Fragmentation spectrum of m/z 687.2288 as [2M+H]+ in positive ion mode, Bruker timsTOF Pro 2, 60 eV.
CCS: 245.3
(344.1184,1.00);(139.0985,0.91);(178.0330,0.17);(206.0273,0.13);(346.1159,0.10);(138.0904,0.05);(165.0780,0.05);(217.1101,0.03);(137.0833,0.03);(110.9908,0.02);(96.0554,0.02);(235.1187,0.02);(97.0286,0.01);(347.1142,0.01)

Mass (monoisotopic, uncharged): 343.1103. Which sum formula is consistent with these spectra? C16H17N5O2S. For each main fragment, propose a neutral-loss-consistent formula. 206.0273 C10H8NO2S+, 178.0330 C9H8NOS+, 165.0780 C7H9N4O+, 139.0985 C6H11N4+, 137.0833 C6H9N4+. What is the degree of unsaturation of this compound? 11. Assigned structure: n1nc(C)n2c1CN(C(=O)Cc1nc(-c3ccsc3)oc1C)CC2.
